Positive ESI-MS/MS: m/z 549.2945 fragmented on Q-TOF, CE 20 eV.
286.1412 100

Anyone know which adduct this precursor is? [2M+Na]+. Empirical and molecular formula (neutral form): C15H21NO3. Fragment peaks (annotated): 286.1412 C15H21NNaO3+.
